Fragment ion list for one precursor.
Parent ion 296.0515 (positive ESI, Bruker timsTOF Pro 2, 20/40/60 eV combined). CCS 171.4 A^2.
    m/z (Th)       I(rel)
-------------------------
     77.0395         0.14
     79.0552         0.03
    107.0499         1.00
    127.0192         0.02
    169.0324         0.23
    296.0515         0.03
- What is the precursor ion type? [M+H]+
- Which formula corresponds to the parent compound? C14H14ClNO2S
- Which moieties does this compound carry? aniline nitrogen, benzene ring, aryl chloride
- Top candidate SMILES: N(Cc1ccc(S(C)(=O)=O)cc1)c1ccccc1Cl
